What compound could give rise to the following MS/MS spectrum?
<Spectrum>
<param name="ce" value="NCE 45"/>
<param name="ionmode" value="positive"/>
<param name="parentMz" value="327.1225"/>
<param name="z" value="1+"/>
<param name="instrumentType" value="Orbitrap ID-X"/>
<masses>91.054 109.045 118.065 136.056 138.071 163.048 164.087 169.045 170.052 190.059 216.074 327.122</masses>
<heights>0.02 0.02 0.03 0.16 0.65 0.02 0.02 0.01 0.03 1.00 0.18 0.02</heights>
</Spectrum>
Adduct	[M+H]+
Neutral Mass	326.1155
Precursor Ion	C15H15F4N4+
Fragments	216.074 C9H9F3N3+, 190.059 C7H7F3N3+, 138.071 C8H9FN+, 136.056 C8H7FN+
Formula	C15H14F4N4
Rdbe	9
Groups	aniline nitrogen, benzene ring, piperazine, pyrimidine, trifluoromethyl, aryl fluoride
Smiles	FC(F)(F)c1ccnc(N2CCN(c3ccc(F)cc3)CC2)n1
